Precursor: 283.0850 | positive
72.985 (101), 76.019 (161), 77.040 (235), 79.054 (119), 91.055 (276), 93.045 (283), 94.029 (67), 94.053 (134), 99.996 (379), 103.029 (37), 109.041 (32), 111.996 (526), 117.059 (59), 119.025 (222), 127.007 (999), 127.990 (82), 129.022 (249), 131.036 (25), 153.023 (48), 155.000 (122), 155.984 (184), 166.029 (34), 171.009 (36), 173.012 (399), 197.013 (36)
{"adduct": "[M+H]+", "candidate_formulas": "C10H16ClFN2O4 (-1.9 ppm), C13H15ClN2O3 (+2.1 ppm), C12H20Cl2O3 (-4.3 ppm), C9H13F3N4OS (+5.3 ppm), C11H12ClFN6 (-6.7 ppm); 34 CHNOPSFCl formulas within 10 ppm", "formula": "C13H15ClN2O3", "fragments": "173.012 C6H6ClN2O2+; 127.007 C5H4ClN2+; 111.996 C5H3ClN+; 93.045 C5H5N2+; 91.055 C7H7+", "rdbe": "7", "smiles": "O=C(O)c1cnc(NC2CC(O)C23CCC3)c(Cl)c1", "instrument": "Bruker timsTOF Pro 2", "collision_energy": "60 eV", "ccs": "165.7"}
